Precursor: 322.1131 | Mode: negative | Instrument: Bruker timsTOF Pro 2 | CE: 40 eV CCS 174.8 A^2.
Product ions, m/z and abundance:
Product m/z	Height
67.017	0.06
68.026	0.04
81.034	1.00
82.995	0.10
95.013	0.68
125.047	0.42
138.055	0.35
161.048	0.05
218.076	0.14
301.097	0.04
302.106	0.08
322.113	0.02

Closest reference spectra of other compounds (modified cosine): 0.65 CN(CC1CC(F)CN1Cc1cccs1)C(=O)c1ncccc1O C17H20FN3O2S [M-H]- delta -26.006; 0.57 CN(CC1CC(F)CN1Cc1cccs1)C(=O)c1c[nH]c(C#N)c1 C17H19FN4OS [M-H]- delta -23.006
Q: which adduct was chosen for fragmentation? [M-H]-
State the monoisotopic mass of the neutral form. 323.1216
Molecular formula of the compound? C14H18FN5OS
Composition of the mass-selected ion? C14H17FN5OS-
Annotated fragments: 125.047 C4H5N4O-; 95.013 C3HN3O-; 81.034 C5H5O-
From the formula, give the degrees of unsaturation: 8
Proposed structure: CN(CC1CC(F)CN1Cc1cccs1)C(=O)c1nc[nH]n1
